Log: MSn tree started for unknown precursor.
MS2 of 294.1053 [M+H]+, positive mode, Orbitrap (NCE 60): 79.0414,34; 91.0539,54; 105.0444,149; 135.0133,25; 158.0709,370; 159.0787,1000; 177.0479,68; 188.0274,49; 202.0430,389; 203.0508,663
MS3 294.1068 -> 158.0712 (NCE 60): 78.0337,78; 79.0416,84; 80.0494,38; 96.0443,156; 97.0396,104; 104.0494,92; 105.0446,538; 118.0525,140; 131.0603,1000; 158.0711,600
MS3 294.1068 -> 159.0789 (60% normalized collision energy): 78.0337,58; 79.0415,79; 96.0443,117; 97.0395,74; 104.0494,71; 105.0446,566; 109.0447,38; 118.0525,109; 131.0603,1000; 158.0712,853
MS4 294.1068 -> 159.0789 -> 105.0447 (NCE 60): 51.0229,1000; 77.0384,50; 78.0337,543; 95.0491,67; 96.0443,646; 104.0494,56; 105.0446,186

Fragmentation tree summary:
C17H16N3S+ -(C8H8S)-> C9H8N3+
Molecular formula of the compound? C17H15N3S
Suggested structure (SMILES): n1cccc(-c2nc(C)cc(SCc3ccccc3)n2)c1
